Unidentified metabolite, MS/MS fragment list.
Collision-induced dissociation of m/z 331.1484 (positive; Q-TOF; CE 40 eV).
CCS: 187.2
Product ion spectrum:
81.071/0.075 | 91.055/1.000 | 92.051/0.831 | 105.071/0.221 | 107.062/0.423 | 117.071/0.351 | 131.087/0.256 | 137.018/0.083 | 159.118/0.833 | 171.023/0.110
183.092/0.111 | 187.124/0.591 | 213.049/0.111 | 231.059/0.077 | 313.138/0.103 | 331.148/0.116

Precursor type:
[M+H]+
Exact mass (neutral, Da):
330.1402
Precursor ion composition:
C18H23N2O2S+
Which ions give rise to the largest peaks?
159.118 C12H15+; 117.071 C9H9+; 107.062 C6H7N2+; 92.051 C6H6N+; 91.055 C7H7+
Which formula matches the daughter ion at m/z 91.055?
C7H7+
Loss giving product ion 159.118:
C6H8N2O2S
Any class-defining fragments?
91.055 = benzyl/tropylium
Suggest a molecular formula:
C18H22N2O2S
What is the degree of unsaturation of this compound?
9
Substructures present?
sulfonamide; benzene ring; pyridine
Please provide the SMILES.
O=S(=O)(NCc1ccccn1)c1ccc(C2CCCCC2)cc1
